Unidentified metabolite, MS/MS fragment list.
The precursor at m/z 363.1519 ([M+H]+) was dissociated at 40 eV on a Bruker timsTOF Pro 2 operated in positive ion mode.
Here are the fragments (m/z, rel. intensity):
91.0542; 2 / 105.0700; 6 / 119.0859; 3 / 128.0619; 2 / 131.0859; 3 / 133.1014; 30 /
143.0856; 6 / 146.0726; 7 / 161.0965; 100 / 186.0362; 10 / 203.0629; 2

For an [M+H]+ ion, the uncharged species has mass 363.1519 - 1.0073 = 362.1446 Da.
With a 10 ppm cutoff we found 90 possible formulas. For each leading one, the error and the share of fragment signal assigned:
C19H20F2N2O3 +1.2 ppm, 100%
C14H18N8O4 -1.3 ppm, 100%
C22H22N2OS -1.8 ppm, 100%
The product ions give C19H20F2N2O3 and C14H18N8O4 the same support; formula: C19H20F2N2O3 (+1.2 ppm, RDBE 10).
The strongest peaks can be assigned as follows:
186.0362 C8H6F2NO2+, loss of C11H15NO
161.0965 C11H13O+, loss of C8H8F2N2O2
146.0726 C10H10O+, loss of C9H11F2N2O2
143.0856 C11H11+, loss of C8H10F2N2O3
133.1014 C10H13+, loss of C9H8F2N2O3
Bond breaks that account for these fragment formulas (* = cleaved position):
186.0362 *C(=O)c1cccnc1OCC(F)F
161.0965 *C1CCOc2c(C)cc(C)cc21
The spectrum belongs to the C19H20F2N2O3 compound Cc1cc(C)c2c(c1)C(NC(=O)c1cccnc1OCC(F)F)CCO2.
